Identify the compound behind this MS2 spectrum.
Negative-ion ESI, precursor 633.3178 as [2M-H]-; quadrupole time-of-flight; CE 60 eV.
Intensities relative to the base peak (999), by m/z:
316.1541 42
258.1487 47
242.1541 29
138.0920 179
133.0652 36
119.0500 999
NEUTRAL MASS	317.1627
FORMULA	C18H23NO4
RDBE	8
SMILES	CC(NC(=O)C1CCC=CCC1)c1ccc(OCC(=O)O)cc1
NAME	2-(4-{1-[(cyclohept-4-en-1-yl)formamido]ethyl}phenoxy)acetic acid
